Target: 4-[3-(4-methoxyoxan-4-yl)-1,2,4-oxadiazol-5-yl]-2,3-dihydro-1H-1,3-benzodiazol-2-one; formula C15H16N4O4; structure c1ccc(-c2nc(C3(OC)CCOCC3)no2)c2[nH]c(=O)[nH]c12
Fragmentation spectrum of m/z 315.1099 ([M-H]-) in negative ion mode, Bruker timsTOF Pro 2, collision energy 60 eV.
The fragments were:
Large (30-100%): 129.033 / 132.033 [C7H4N2O-] / 157.028
Medium (5-30%): 102.022 / 104.037 / 183.030 [C9H3N4O-] / 200.034
Small (0-5%): 93.044 [C5H5N2-] / 115.030 [C7H3N2-] / 131.024 [C7H3N2O-] / 133.043 / 159.022
